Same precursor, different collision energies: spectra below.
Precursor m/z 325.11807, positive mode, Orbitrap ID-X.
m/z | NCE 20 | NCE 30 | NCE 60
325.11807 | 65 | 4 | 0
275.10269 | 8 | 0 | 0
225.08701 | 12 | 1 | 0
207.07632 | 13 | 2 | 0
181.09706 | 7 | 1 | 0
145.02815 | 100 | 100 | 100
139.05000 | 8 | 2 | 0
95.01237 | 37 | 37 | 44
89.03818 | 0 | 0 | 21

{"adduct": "[M+H]+", "fragments": "207.07632 C10H11N2O3+; 145.02815 C9H5O2+; 95.01237 C5H3O2+; 89.03818 C7H5+", "formula": "C18H16N2O4", "smiles": "c1(C(=O)N2CCN(C(=O)c3cc4ccccc4o3)CC2)ccco1", "name": "1-(1-benzofuran-2-ylcarbonyl)-4-(2-furoyl)piperazine"}
